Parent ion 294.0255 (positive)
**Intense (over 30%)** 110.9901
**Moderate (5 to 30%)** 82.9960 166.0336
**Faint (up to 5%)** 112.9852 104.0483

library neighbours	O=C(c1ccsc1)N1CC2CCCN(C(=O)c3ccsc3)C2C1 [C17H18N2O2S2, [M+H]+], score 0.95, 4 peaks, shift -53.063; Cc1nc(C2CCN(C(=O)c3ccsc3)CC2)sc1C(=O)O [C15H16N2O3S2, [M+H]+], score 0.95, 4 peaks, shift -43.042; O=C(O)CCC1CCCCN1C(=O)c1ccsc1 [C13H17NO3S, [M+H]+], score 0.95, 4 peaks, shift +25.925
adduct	[M+H]+
formula	C13H11NO3S2
fragments	166.0336 C8H8NOS+; 110.9901 C5H3OS+; 82.9960 C4H3S+
name	2-(thiophene-3-amido)-4H,5H,6H-cyclopenta[b]thiophene-3-carboxylic acid
smiles	C(=O)(O)c1c(NC(=O)c2ccsc2)sc2c1CCC2
instrument	Bruker timsTOF Pro 2
collision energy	40 eV
ccs	159.1
